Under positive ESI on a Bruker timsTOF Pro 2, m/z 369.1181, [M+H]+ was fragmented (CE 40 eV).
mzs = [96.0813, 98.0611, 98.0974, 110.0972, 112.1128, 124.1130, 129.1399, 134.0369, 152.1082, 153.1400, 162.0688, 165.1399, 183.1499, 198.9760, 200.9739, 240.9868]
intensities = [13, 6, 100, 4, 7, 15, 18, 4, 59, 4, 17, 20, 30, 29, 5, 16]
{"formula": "C17H25BrN2O2", "smiles": "CNCC1CCCN(C(=O)CCOc2ccc(C)cc2Br)C1"}
